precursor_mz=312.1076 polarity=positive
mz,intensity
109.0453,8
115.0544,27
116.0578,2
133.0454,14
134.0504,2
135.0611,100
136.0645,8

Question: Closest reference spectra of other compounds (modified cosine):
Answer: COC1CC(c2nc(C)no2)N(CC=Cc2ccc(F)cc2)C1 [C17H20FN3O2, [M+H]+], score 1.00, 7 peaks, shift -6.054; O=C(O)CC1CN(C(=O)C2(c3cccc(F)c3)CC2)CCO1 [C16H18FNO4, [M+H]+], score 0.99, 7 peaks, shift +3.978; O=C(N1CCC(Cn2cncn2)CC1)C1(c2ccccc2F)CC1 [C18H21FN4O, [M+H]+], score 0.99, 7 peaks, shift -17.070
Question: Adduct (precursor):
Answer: [M+H]+
Question: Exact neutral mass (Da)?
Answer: 311.0991
Question: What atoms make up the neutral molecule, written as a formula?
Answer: C15H18FNO3S
Question: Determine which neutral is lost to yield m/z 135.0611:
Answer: C6H11NO3S
Question: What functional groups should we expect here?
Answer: amide; sulfone; benzene ring; aryl fluoride
Question: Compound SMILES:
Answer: c1ccc(C2(C(=O)NC3CCS(=O)(=O)C3C)CC2)c(F)c1
Question: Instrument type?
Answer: Bruker timsTOF Pro 2
Question: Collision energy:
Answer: 40 eV
Question: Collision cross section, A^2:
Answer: 167.2
